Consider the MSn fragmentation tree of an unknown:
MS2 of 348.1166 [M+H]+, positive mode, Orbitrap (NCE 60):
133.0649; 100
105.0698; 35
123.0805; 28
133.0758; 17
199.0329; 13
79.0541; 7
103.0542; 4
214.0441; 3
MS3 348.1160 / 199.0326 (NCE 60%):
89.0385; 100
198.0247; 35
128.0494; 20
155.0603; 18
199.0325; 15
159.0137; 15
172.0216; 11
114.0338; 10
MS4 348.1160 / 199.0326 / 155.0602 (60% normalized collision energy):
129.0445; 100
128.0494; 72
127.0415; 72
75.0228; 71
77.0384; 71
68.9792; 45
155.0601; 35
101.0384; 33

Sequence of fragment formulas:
C20H18N3OS+, minus C9H11NO gives C11H7N2S+, minus CS gives C10H7N2+
formula: C20H17N3OS
smiles: Cc1ccc(C(=O)Nc2cccc(-c3cn4ccsc4n3)c2)cc1C
